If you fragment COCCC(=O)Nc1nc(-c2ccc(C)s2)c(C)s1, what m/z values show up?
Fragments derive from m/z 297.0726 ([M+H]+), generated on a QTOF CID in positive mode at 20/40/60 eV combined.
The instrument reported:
211.0363 100 C9H11N2S2+
297.0729 23 C13H17N2O2S2+
169.0127 11
136.0332 9
125.0422 9
135.0264 9
265.0469 7 C12H13N2OS2+
223.0360 6 C10H11N2S2+
153.9906 6
151.0435 5
237.0153 4 C10H9N2OS2+
152.0511 4
184.0252 4
196.0136 3 C8H8N2S2+
152.9831 3
166.9986 3
